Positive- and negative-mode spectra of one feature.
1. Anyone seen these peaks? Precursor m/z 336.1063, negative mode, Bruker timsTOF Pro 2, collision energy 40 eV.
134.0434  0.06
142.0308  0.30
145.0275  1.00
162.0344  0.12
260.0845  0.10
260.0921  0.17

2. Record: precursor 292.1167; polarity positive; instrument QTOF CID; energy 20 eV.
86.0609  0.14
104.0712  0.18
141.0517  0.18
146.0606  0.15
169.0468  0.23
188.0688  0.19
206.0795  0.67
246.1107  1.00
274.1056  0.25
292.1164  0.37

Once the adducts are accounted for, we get 291.1081 from 336.1063 as [M+HCOO]-; 291.1094 from 292.1167 as [M+H]+.
{"formula": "C13H16F3NO3", "fragments": "from the [M+HCOO]- precursor, 145.0275 C7H4F3-", "smiles": "CC(C)(O)C(=O)NC(CO)c1ccccc1C(F)(F)F"}
